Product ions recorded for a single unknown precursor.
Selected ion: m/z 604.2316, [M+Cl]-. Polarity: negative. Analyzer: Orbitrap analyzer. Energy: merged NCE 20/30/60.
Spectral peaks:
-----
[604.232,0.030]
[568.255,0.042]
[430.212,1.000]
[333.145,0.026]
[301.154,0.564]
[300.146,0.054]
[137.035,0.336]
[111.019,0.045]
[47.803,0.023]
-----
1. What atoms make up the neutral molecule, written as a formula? C32H35N5O5
2. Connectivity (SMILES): COc1ccc(C2(CNC(=O)C(Cc3c[nH]c4ccccc34)NC(=O)Nc3ccc([N+](=O)[O-])cc3)CCCCC2)cc1
3. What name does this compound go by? ML-18
